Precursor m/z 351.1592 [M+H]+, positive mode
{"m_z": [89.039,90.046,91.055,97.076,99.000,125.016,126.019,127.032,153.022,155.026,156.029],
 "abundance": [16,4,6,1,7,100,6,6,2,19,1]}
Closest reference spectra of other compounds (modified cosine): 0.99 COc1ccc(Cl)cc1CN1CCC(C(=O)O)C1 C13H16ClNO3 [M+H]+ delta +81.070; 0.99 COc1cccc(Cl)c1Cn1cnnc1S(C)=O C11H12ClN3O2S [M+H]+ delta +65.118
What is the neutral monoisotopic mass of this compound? 350.1510
Determine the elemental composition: C17H23ClN4O2
Which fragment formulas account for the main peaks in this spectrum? 155.026 C8H8ClO+; 127.032 C7H8Cl+; 125.016 C7H6Cl+; 99.000 C5H4Cl+; 91.055 C7H7+; 89.039 C7H5+
What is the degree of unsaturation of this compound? 8
What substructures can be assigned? methoxy; tertiary amine; benzene ring; piperazine; aryl chloride
Compound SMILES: COc1ccc(Cl)cc1CN1CCN(C(C)c2nc(C)no2)CC1
Identified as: 1-[(5-chloro-2-methoxyphenyl)methyl]-4-[1-(3-methyl-1,2,4-oxadiazol-5-yl)ethyl]piperazine
Which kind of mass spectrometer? Bruker timsTOF Pro 2
Which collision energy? 60 eV
Collision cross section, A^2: 184.5
